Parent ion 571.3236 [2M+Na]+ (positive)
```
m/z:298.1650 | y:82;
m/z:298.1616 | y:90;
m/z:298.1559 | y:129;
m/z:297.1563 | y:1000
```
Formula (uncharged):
C16H22N2O2
MS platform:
Bruker timsTOF Pro 2
Energy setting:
20 eV
Collision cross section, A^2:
235.6
